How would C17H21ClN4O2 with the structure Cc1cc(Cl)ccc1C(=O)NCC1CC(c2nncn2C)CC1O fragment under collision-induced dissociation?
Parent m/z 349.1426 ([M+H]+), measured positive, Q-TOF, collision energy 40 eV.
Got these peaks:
84.056 (3), 125.016 (18), 147.079 (2), 153.011 (100), 162.104 (13)
